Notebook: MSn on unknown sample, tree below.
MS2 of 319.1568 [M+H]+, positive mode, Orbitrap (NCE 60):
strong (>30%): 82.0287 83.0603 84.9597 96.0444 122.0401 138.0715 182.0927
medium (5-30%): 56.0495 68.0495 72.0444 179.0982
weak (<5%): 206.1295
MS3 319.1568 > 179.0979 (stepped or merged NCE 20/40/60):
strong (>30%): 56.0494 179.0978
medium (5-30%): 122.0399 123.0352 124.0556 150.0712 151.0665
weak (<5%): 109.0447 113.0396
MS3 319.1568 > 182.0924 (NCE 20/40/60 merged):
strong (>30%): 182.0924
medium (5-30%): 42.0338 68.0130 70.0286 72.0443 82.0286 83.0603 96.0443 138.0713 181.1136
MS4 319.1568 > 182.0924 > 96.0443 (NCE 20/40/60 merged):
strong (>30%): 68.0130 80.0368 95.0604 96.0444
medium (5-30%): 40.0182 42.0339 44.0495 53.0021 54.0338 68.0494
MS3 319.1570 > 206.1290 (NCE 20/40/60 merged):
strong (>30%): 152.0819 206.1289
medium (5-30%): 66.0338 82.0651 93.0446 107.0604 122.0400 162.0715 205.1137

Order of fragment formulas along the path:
C16H20FN4O2+ -(C6H8N2O2)-> C10H12FN2+
C16H20FN4O2+ -(C8H8FN)-> C8H12N3O2+
Formula	C16H19FN4O2
Smiles	N1(c2cc(=O)n(C)c(=O)n2C)CCN(c2ccccc2F)CC1
